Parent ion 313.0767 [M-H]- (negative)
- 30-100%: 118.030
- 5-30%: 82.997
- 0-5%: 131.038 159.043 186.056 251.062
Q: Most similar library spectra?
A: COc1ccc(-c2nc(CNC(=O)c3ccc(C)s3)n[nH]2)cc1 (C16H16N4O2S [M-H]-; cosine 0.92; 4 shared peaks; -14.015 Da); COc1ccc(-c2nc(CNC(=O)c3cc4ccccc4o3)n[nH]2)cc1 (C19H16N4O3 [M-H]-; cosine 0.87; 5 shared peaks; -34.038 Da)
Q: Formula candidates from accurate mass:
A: C15H14N4O2S (+0.7 ppm), C11H19FO7S (+1.4 ppm), C9H16ClF5N2O2 (+6.1 ppm); 62 CHNOPSFCl formulas within 10 ppm
Q: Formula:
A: C15H14N4O2S
Q: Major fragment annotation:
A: 82.997 C4H3S-
Q: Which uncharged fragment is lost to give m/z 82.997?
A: C11H10N4O2
Q: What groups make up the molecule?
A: amide; methoxy; benzene ring; thiophene
Q: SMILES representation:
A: COc1ccc(-c2nc(CNC(=O)c3cccs3)n[nH]2)cc1
Q: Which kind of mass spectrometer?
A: Bruker timsTOF Pro 2
Q: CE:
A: 60 eV
Q: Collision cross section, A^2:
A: 180.9
